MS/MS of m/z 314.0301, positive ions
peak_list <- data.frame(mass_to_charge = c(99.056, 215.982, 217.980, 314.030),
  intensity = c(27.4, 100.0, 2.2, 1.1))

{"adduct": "[M+H]+", "neutral_mass": "313.0226", "formula": "C12H13BrFN3O", "fragments": "215.982 C8H8BrFN+, 99.056 C4H7N2O+", "groups": "aniline nitrogen, benzene ring, aryl fluoride, aryl bromide", "smiles": "CCc1nnc(CNc2cc(Br)c(F)cc2C)o1", "instrument": "Bruker timsTOF Pro 2", "collision_energy": "20 eV", "ccs": "163.3"}
